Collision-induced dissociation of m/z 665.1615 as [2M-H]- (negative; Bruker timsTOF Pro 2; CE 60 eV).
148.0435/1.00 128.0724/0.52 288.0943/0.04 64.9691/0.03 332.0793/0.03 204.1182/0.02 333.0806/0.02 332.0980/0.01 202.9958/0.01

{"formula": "C14H17F2NO4S", "fragments": "148.0435 C5H10NO2S-, 128.0724 C6H10NO2-, 64.9691 HO2S-", "rdbe": "6", "groups": "carboxylic acid; sulfonamide; benzene ring; piperidine; aryl fluoride", "smiles": "O=C(O)C1CCCN(S(=O)(=O)CCc2c(F)cccc2F)C1"}
